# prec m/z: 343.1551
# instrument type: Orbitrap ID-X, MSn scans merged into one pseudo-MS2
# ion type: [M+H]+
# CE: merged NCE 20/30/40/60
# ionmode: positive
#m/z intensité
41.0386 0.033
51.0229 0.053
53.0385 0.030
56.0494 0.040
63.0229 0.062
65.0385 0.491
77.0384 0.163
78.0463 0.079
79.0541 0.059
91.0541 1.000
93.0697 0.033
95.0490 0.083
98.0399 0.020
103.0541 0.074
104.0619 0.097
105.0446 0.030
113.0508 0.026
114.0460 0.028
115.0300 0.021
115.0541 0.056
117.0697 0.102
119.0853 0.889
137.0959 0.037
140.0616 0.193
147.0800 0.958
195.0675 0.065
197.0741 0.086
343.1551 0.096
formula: C18H19FN4O2
groups: amide, lactam, benzene ring, piperazine, pyrimidine, aryl fluoride
smiles: Cc1cc(C)c(C(=O)N2CCN(c3ncc(F)cn3)C(=O)C2)c(C)c1
